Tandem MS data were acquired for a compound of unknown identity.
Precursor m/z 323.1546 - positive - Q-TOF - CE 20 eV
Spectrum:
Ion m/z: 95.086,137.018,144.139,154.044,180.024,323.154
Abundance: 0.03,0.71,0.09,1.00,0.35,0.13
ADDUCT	[M+H]+
FORMULA	C15H22N4O2S
SMILES	COCCC1(CNC(=O)NCc2cn3ccsc3n2)CCC1
